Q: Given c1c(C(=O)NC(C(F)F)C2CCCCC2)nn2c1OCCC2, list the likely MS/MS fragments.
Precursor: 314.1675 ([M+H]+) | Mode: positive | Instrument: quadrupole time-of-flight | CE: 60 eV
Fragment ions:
67.0293 4 C3H3N2+
68.0132 14
93.0449 9 C5H5N2+
95.0241 17 C4H3N2O+
111.0192 3 C4H3N2O2+
123.0188 4 C5H3N2O2+
123.0554 3 C6H7N2O+
151.0506 100 C7H7N2O2+
Collision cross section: 174.1
